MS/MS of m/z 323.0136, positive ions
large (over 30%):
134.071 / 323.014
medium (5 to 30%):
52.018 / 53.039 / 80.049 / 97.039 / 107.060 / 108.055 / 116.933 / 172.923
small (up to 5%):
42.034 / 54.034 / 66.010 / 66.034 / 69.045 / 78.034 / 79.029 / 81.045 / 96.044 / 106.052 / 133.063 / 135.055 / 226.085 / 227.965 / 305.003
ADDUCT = [M+H]+
FORMULA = C12H11BrN4O2
GROUPS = amide, furan, aryl bromide
SMILES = O=C(NC1CN(c2cnccn2)C1)c1ccc(Br)o1
INSTRUMENT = Orbitrap ID-X, MSn scans merged into one pseudo-MS2
COLLISION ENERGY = NCE 20/30/40/60 merged
